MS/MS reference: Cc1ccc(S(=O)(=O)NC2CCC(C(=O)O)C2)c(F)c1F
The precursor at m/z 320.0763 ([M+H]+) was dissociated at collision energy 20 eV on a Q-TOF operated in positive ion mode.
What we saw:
[302.066=86 C13H14F2NO3S+|191.000=45|176.071=100|117.069=7]
Ion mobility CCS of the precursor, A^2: 189.1
